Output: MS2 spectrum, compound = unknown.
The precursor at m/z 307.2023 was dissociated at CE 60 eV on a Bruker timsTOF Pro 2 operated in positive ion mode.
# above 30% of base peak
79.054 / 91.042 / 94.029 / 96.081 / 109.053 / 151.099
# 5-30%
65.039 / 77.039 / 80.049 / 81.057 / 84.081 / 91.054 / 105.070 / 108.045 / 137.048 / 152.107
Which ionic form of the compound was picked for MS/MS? [M+H]+
Composition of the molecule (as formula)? C17H26N2O3
Annotation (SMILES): COCC1CCN(C(=O)c2cc(O)nc(CC(C)C)c2)CC1
